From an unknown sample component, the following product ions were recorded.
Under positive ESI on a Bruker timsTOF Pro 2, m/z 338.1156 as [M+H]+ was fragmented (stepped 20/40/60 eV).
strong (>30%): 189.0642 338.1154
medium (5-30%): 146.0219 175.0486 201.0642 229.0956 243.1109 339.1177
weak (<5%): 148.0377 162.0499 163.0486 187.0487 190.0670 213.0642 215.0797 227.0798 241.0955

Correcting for [M+H]+, the parent compound comes out at 338.1156 - 1.0073 = 337.1083 Da.
10 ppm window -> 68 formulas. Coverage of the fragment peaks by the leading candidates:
C16H20FN3S2 +0.2 ppm, 90%
C15H16FN3O5 +2.7 ppm, 90%
C13H18F3N3O2S +3.4 ppm, 90%
C15H19N3O4S -3.9 ppm, 90%
C11H15N9O2S +4.1 ppm, 90%
Tie-break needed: C13H18F3N3O2S = C16H20FN3S2 on fragment coverage. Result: C13H18F3N3O2S (+3.4 ppm, RDBE 5).
Assigned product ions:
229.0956 C11H12F3N2+, loss of C2H7NO2S
201.0642 C9H8F3N2+, loss of C4H11NO2S
189.0642 C8H8F3N2+, loss of C5H11NO2S
175.0486 C7H6F3N2+, loss of C6H13NO2S
146.0219 C6H3F3N+, loss of C7H16N2O2S
Structural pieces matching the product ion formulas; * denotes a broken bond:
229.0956 *C1CCCN(c2cc(C(F)(F)F)ccn2)C1
146.0219 *c1cc(C(F)(F)F)ccn1
Formula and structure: C13H18F3N3O2S; CS(=O)(=O)NCC1CCCN(c2cc(C(F)(F)F)ccn2)C1
